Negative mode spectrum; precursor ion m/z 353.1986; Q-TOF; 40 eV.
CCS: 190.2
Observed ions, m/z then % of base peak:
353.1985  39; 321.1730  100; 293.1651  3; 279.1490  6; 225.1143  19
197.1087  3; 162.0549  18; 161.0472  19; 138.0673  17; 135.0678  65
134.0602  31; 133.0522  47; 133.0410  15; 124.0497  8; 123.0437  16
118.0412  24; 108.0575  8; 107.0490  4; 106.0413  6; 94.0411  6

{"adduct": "[M-H]-", "neutral_mass": "354.2056", "neutral_losses": "CH4O (methanol) to 321.1730", "formula": "C20H26N4O2", "groups": "amide, methoxy, benzene ring, pyrrolidine", "smiles": "COC1CN(C(=O)C2(c3cccc(C)c3)CCCC2)CC1c1c[nH]nn1", "name": "4-[(3S,4S)-4-methoxy-1-[1-(3-methylphenyl)cyclopentanecarbonyl]pyrrolidin-3-yl]-1H-1,2,3-triazole"}
